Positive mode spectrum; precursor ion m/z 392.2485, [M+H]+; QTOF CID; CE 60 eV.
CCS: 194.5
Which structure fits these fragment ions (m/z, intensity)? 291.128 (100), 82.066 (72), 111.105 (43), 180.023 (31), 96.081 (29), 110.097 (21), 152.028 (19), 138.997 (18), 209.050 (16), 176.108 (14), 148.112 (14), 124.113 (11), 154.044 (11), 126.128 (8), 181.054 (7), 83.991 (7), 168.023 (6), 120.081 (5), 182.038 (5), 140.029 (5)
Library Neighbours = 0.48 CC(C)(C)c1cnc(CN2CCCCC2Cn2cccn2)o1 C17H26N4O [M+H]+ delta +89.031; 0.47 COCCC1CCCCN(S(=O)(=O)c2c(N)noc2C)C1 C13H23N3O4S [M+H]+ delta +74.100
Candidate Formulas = C20H33N5OS (+1.6 ppm), C12H29F4N9O (-4.8 ppm), C21H34N3O2P (+6.0 ppm), C14H33ClF3N7 (-6.6 ppm), C19H32F3N3O2 (-8.8 ppm); 31 CHNOPSFCl formulas within 10 ppm
Formula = C20H33N5OS
Smiles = CCN(CCC1CCN(Cc2cc(=O)n3nc(C)sc3n2)CC1)CC(C)C
